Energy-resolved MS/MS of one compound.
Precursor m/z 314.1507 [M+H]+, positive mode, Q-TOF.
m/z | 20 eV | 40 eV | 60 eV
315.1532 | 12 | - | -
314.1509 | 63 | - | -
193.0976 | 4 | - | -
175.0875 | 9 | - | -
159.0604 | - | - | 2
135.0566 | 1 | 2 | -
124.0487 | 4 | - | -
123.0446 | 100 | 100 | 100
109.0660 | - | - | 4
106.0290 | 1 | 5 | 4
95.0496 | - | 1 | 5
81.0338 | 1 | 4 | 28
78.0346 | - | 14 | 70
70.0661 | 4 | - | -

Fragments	123.0446 C7H7O2+, 81.0338 C5H5O+, 78.0346 C5H4N+
Formula	C17H19N3O3
Smiles	Cc1cc(C(=O)NC2CCN(C(=O)c3ccccn3)C2)c(C)o1
